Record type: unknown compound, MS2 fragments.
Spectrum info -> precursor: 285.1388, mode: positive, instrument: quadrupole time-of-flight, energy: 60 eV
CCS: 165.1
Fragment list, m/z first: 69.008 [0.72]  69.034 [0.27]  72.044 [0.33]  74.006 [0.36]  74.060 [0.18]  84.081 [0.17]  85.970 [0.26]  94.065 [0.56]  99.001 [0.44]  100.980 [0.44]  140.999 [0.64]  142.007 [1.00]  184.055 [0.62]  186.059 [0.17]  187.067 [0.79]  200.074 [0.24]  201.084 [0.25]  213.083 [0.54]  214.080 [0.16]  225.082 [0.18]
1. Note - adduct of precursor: [M+H]+
2. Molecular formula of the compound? C12H20N4O2S
3. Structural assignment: CC(C)Cc1nnc(NC(=O)N(C)C2CCOC2)s1
4. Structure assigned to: 1-methyl-3-[5-(2-methylpropyl)-1,3,4-thiadiazol-2-yl]-1-(oxolan-3-yl)urea
